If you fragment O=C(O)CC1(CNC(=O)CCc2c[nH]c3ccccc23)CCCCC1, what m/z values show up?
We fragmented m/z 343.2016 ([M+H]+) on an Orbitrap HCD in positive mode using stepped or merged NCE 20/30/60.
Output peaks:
strong (>30%): 172.0757 [C11H10NO+] 154.1224 [C9H16NO+] 130.0648 [C9H8N+]
medium (5-30%): 343.2011 [C20H27N2O3+] 172.1331 [C9H18NO2+] 95.0850 [C7H11+]
weak (<5%): 325.1907 [C20H25N2O2+] 196.1331 [C11H18NO2+] 137.0957 [C9H13O+] 55.0175 [C3H3O+]
